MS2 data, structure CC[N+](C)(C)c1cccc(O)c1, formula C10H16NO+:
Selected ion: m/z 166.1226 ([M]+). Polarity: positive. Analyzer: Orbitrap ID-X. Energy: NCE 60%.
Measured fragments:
{"peaks": [[44.049, 20, "C2H6N+"], [91.054, 24], [94.041, 37, "C6H6O+"], [121.052, 31, "C7H7NO+"], [122.060, 55, "C7H8NO+"], [123.067, 45, "C7H9NO+"], [136.075, 1000, "C8H10NO+"], [137.083, 148, "C8H11NO+"]]}
